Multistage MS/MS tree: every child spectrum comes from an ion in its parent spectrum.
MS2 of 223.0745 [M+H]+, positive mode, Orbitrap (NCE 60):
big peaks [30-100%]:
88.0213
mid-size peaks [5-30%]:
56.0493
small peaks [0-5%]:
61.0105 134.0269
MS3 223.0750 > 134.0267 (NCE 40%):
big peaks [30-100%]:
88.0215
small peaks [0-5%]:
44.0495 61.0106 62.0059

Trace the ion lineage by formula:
C7H15N2O4S+ -(C3H7NO2)-> C4H8NO2S+
- Elemental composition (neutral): C7H14N2O4S
- Give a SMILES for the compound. NC(CCSCC(N)C(=O)O)C(=O)O
- Which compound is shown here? L-cystathionine
